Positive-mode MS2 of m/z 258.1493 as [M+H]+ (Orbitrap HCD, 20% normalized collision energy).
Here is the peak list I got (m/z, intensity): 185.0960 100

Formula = C16H19NO2
Groups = amide, benzene ring
Smiles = CCC(=O)NCC=C1CCc2ccc3c(c21)CCO3
